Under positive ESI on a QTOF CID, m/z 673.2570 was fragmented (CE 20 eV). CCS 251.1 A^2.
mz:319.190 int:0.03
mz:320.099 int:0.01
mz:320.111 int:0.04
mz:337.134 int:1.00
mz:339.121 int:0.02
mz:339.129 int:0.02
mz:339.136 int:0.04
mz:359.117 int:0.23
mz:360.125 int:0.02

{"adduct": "[2M+H]+", "neutral_mass": "336.1256", "formula": "C15H20N4O3S", "precursor_ion": "C30H41N8O6S2+"}
